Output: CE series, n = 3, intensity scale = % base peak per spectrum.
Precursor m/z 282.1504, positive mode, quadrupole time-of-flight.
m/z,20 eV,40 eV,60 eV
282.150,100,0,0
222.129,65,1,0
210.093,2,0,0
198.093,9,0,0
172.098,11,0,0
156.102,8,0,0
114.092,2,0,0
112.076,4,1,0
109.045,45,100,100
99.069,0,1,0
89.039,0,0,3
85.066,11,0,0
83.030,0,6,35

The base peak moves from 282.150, C15H21FNO3+, at the lowest energy to 109.045, C7H6F+, at the highest.
{"adduct": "[M+H]+", "formula": "C15H20FNO3", "smiles": "C(C1CCCO1)N(CC(=O)OC)Cc1cccc(F)c1", "name": "methyl 2-{[(3-fluorophenyl)methyl][(oxolan-2-yl)methyl]amino}acetate"}
